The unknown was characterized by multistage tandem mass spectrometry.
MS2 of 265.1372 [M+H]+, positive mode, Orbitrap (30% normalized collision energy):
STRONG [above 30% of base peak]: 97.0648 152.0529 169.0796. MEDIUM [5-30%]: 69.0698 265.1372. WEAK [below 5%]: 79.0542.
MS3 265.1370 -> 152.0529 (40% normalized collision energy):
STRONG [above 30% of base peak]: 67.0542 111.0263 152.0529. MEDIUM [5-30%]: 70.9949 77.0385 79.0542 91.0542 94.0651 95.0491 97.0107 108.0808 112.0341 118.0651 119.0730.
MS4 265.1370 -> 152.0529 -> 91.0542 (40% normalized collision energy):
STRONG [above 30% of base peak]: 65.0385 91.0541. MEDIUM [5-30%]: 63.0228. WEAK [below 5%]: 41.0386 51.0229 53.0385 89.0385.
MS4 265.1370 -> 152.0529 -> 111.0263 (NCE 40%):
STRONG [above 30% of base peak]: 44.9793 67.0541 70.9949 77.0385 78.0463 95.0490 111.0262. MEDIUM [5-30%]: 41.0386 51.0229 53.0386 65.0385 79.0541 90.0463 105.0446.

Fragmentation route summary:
C14H21N2OS+ -(C6H11NO)-> C8H10NS+ -(CH3NS)-> C7H7+
C14H21N2OS+ -(C6H11NO)-> C8H10NS+ -(C2H3N)-> C6H7S+
formula	C14H20N2OS
smiles	CC1(C)CC1C(=O)NCc1nc2c(s1)CCCC2
